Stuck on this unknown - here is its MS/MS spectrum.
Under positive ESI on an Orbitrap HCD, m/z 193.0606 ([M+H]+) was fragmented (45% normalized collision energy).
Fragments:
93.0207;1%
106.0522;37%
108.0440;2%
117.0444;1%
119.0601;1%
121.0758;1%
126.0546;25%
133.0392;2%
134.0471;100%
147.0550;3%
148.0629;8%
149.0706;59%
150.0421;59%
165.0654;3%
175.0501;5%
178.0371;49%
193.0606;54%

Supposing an [M+H]+ ion, M works out to 193.0606 - 1.0073 = 192.0533 Da.
2 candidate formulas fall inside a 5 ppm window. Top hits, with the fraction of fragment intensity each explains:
C7H10F2N2S +0.2 ppm, 24%
C9H8N2O3 -0.9 ppm, 100%
With C9H8N2O3, the peak at m/z 134.0471 becomes C7H6N2O+; with C7H10F2N2S it stays unassigned.
Consensus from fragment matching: C9H8N2O3 (-0.9 ppm error, RDBE 7).
Given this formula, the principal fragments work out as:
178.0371 C8H6N2O3+, loss of a methyl radical (CH3)
175.0501 C9H7N2O2+, loss of water (H2O)
165.0654 C8H9N2O2+, loss of carbon monoxide (CO)
150.0421 C7H6N2O2+, loss of C2H3O
149.0706 C8H9N2O+, loss of carbon dioxide (CO2)
148.0629 C8H8N2O+, loss of CHO2
147.0550 C8H7N2O+, loss of formic acid (or H2O + CO) (CH2O2)
134.0471 C7H6N2O+, loss of C2H3O2
106.0522 C6H6N2+, loss of C3H3O3
Proposed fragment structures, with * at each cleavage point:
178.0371 *Oc1ccn2c(C(=O)O)cnc2c1
175.0501 *C(=O)c1cnc2cc(OC)ccn12
149.0706 *c1cnc2cc(OC)ccn12
148.0629 *c1cnc2cc(OC)ccn12
On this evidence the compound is 7-METHOXYIMIDAZO[1,2-A]PYRIDINE-3-CARBOXYLIC ACID (C9H8N2O3), SMILES COc1ccn2c(C(=O)O)cnc2c1.
